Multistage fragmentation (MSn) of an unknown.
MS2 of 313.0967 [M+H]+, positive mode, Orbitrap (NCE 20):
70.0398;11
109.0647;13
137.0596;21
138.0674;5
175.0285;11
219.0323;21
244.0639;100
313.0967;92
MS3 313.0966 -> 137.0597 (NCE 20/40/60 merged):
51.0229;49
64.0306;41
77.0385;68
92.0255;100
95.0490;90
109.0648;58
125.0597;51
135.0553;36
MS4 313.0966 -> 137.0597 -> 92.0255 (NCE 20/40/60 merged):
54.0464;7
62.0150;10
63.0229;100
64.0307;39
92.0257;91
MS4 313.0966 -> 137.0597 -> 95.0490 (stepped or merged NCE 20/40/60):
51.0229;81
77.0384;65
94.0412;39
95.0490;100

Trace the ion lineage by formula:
C12H17N4O4S+ -(C4H8N4O2S)-> C8H9O2+ -(C2H5O)-> C6H4O+
C12H17N4O4S+ -(C4H8N4O2S)-> C8H9O2+ -(C2H2O)-> C6H7O+
Q: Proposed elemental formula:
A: C12H16N4O4S
Q: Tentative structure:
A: O=S(=O)(NCCn1cncn1)c1ccc(OC)c(OC)c1
